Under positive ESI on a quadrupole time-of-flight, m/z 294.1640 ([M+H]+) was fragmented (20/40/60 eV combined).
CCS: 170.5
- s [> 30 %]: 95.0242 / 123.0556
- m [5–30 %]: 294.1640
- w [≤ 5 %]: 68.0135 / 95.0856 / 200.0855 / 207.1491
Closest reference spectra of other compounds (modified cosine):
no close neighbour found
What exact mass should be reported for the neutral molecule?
293.1562
Formulas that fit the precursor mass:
C15H23N3OS (+1.8 ppm), C12H24FN3O2S (-2.1 ppm), C13H28NO2PS (-3.8 ppm), C20H20FN (-4.3 ppm); 18 CHNOPSFCl formulas within 10 ppm
Q: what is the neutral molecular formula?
C15H23N3OS
Assign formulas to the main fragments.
123.0556 C6H7N2O+; 95.0242 C4H3N2O+
Key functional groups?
amide; thioether; pyrazole
Proposed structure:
CCn1cc(C(=O)N2CCSC3(CCCCC3)C2)cn1
Identify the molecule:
4-(1-ethyl-1H-pyrazole-4-carbonyl)-1-thia-4-azaspiro[5.5]undecane
